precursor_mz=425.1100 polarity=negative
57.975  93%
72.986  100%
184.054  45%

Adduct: [M+HCOO]-
Formula: C17H18F2N4O2S
Instrument: Orbitrap ID-X
Collision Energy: NCE 60%
